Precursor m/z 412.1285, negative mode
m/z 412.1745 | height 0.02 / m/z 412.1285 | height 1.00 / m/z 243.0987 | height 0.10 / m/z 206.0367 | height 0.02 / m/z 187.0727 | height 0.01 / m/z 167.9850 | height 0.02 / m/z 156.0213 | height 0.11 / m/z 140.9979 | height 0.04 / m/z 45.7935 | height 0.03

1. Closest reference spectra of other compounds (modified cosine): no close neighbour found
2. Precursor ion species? [M-H]-
3. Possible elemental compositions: C18H28N3O2PS2 (-0.7 ppm), C19H20ClN7O2 (-2.2 ppm), C14H28ClF3NO5P (+2.9 ppm); 83 CHNOPSFCl formulas within 5 ppm
4. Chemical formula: C19H20ClN7O2
5. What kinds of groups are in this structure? amide, methoxy, benzene ring, piperidine, pyrimidine, aryl chloride
6. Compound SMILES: c1c(N2CCCC(C(=O)Nc3cc(Cl)ccc3OC)C2)ncnc1-n1cncn1
7. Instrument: Orbitrap ID-X
8. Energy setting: 20% (normalized)
